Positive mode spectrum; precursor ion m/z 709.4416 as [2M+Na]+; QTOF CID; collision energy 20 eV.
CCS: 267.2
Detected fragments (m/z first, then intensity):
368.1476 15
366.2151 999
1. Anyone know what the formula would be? C20H29N3O2
